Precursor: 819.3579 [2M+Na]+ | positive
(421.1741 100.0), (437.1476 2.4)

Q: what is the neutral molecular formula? C22H26N2O5. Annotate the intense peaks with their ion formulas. 421.1741 C22H26N2NaO5+. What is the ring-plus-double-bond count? 11. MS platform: Bruker timsTOF Pro 2. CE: 40 eV. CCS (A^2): 276.3.
